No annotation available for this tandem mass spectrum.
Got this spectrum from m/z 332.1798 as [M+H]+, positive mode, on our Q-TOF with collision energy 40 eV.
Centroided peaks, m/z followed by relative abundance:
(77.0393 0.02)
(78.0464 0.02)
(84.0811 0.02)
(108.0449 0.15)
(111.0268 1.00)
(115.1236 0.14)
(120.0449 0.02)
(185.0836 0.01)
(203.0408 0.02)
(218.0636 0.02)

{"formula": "C18H25N3OS", "smiles": "Cc1ccc(CN2CCC(CN(C)C(=O)c3c[nH]cc3C)C2)s1"}
